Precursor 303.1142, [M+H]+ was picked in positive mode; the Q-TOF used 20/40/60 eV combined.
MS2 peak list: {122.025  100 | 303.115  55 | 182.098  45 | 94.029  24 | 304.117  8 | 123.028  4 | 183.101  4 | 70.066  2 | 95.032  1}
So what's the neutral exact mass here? 302.1067. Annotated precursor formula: C16H16FN2O3+. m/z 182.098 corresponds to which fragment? C10H13FNO+. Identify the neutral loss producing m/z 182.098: C6H3NO2. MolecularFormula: C16H15FN2O3. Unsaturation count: 10. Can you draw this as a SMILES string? O=C(c1cccnc1O)N1CCC(Oc2cccc(F)c2)C1.
